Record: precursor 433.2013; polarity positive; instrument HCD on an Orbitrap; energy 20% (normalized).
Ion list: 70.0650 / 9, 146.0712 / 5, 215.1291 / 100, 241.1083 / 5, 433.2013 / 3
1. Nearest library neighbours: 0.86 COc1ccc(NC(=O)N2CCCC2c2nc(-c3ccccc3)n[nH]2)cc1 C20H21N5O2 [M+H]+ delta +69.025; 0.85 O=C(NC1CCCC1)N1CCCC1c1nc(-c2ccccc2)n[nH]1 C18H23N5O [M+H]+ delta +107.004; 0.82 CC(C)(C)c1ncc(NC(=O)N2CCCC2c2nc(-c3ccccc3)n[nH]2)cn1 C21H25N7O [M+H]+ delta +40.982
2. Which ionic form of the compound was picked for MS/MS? [M+H]+
3. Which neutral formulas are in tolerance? C23H24F4N4 (+0.7 ppm), C20H28N6O3S (-0.8 ppm), C17H37O8PS (-1.5 ppm), C13H22F6N10 (+1.7 ppm), C13H33N6O6PS (+4.7 ppm); 81 CHNOPSFCl formulas within 5 ppm
4. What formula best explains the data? C20H28N6O3S
5. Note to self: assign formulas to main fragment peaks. 241.1083 C13H13N4O+, 215.1291 C12H15N4+, 146.0712 C8H8N3+, 70.0650 C4H8N+
6. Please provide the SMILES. CCS(=O)(=O)N1CCC(NC(=O)N2CCCC2c2nc(-c3ccccc3)n[nH]2)CC1
